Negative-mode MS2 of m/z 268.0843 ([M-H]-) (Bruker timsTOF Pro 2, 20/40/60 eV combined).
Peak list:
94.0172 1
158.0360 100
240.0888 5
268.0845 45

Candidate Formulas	C13H11N5O2 (+1.1 ppm), C10H15ClF3N3 (+3.4 ppm), C8H17FN3O4P (-9.3 ppm), C9H17ClFN3O3 (-9.9 ppm); 20 CHNOPSFCl formulas within 10 ppm
Formula	C13H11N5O2
Smiles	COc1cc(C(=O)Nc2nc3ccccc3[nH]2)ncn1
